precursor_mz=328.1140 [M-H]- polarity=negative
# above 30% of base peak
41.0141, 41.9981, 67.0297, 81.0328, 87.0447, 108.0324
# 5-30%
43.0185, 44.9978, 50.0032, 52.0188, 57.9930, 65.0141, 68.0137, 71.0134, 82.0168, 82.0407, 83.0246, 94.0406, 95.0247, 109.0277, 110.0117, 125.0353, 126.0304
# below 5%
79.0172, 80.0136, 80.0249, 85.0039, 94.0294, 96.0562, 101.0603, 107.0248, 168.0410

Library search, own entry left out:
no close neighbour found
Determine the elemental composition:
C13H19N3O7
Which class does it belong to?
Nucleosides, nucleotides, and analogues > Pyrimidine nucleosides
Which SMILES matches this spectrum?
CC(C)C(=O)OCC1OC(n2ccc(NO)nc2=O)C(O)C1O
MS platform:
Orbitrap ID-X
Collision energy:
NCE 60
